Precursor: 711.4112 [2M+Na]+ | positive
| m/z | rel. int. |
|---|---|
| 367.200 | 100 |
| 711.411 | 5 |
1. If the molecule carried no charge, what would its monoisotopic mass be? 344.2100
2. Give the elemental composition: C20H28N2O3
3. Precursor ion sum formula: C40H56N4NaO6+
4. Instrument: Bruker timsTOF Pro 2
5. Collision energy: 20 eV
6. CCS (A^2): 255.9
